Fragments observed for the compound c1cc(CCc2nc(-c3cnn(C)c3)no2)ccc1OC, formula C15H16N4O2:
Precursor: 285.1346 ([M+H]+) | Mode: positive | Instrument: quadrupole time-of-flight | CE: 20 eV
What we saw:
strong (>30%): 285.135 [C15H17N4O2+] 121.065 [C8H9O+] 123.067 [C5H7N4+]
medium (5-30%): 135.081 [C9H11O+]
weak (<5%): 178.087
Ion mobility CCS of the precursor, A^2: 174.8
